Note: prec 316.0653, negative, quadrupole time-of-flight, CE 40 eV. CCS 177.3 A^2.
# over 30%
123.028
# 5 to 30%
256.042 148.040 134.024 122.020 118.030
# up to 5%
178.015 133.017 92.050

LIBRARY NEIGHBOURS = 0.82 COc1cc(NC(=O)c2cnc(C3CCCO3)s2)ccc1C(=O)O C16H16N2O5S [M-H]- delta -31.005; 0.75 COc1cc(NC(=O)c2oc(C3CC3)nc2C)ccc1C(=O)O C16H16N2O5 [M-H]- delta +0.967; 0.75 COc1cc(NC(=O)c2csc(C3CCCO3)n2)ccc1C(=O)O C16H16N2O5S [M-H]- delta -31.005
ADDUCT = [M-H]-
CANDIDATE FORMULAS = C16H15NO4S (+1.3 ppm), C12H14F2N3O3P (-4.8 ppm), C12H17ClN3O3P (+9.4 ppm); 56 CHNOPSFCl formulas within 10 ppm
FORMULA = C16H15NO4S
RDBE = 10
SMILES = COc1cc(NC(=O)c2sccc2C2CC2)ccc1C(=O)O
